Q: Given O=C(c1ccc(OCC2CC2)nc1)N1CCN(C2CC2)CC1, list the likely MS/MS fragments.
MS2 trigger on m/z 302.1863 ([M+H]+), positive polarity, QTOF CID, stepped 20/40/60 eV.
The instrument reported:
STRONG (above 30% of base peak): 122.024 [C6H4NO2+], 176.072 [C10H10NO2+]
MEDIUM (5-30%): 94.029 [C5H4NO+], 248.140 [C13H18N3O2+], 302.187 [C17H24N3O2+]
WEAK (below 5%): 125.108 [C7H13N2+]
